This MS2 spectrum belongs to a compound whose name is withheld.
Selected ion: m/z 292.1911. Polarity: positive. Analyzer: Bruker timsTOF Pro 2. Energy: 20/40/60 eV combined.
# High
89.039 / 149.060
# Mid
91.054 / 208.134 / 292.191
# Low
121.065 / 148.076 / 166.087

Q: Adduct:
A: [M+H]+
Q: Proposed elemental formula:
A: C17H25NO3
Q: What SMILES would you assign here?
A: COCc1ccc(C(=O)N(C(C)C)C2CCOCC2)cc1
